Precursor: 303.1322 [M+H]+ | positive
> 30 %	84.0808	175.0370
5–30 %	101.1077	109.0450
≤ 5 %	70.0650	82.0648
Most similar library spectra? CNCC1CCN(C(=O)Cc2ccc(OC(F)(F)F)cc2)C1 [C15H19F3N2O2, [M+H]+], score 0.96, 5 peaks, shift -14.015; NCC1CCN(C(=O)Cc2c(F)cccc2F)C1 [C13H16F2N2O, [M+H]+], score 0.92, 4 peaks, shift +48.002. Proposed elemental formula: C14H17F3N2O2. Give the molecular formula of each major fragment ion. 175.0370 C8H6F3O+; 101.1077 C5H13N2+; 84.0808 C5H10N+. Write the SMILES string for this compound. C(F)(F)(F)Oc1ccc(CC(=O)N2CCC(CN)C2)cc1. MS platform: Bruker timsTOF Pro 2. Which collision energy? 40 eV. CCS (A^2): 165.9.
